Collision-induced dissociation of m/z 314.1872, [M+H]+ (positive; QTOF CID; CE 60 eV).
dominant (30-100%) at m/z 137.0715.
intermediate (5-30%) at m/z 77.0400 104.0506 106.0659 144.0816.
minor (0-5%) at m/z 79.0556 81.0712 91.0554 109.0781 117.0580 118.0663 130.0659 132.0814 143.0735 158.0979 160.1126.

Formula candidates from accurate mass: C18H23N3O2 (+2.9 ppm), C17H28ClNO2 (-3.0 ppm), C8H21F2N9O2 (+4.1 ppm), C13H23F4N3O (+7.0 ppm); 26 CHNOPSFCl formulas within 10 ppm
Give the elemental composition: C18H23N3O2
Anyone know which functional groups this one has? ester, aniline nitrogen, benzene ring, pyrrolidine, pyrazole
Putative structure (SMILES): Cc1nn(C)c(C)c1C(=O)OCC1CCN(c2ccccc2)C1
